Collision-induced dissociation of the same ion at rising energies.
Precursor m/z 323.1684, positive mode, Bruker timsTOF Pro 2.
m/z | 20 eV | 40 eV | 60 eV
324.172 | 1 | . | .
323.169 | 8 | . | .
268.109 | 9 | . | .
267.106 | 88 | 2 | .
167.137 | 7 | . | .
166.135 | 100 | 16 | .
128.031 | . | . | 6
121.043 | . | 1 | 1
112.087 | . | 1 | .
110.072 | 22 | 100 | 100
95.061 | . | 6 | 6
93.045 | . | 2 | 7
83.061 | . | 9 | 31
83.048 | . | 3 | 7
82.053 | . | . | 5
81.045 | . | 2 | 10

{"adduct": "[M+H]+", "fragments": "267.106 C12H13F2N4O+, 110.072 C5H8N3+", "formula": "C16H20F2N4O", "smiles": "CC(Nc1cnn(C(C)(C)C)c1)C(=O)Nc1ccc(F)cc1F"}
